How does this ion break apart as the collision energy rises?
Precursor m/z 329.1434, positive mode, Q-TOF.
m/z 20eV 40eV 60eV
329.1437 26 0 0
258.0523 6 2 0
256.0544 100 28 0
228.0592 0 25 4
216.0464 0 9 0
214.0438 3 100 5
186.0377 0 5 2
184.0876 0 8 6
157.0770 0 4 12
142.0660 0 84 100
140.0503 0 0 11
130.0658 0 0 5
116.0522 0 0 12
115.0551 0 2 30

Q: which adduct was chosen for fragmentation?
[M+H]+
Q: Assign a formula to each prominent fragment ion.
256.0544 C13H10N3OS+, 228.0592 C12H10N3S+, 214.0438 C11H8N3S+, 116.0522 C5H10NS+
Empirical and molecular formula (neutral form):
C17H20N4OS
SMILES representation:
CCC(C)NC(=O)CSc1nnc2cc(C)c3ccccc3n12
Record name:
N-(butan-2-yl)-2-({5-methyl-[1,2,4]triazolo[4,3-a]quinolin-1-yl}sulfanyl)acetamide
